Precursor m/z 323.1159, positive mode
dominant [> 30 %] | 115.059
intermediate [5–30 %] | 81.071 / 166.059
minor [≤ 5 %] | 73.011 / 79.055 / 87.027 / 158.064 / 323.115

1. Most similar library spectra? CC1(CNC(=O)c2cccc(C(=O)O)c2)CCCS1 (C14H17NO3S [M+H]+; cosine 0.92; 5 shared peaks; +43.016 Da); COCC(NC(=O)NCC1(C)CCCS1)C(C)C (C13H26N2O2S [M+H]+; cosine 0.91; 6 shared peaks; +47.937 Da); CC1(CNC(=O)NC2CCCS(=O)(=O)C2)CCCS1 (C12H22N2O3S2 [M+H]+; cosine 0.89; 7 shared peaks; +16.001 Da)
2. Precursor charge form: [M+H]+
3. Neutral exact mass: 322.1075
4. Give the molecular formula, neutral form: C12H17F3N4OS
5. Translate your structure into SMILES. CC1(CNC(=O)Nc2cnn(CC(F)(F)F)c2)CCCS1
6. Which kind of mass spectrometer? Bruker timsTOF Pro 2
7. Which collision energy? 20/40/60 eV combined
8. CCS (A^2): 170.0
